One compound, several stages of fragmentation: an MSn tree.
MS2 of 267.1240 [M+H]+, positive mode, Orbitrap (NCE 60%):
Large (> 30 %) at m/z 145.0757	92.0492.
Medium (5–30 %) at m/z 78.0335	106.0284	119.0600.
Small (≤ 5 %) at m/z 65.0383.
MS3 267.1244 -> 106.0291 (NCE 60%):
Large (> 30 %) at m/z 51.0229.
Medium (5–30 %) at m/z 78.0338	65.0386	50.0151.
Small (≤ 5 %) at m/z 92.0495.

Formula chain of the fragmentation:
C15H15N4O+ -(C9H11N3)-> C6H4NO+
From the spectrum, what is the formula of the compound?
C15H14N4O
Deduced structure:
CC(NC(=O)c1cccnc1)c1nc2ccccc2[nH]1
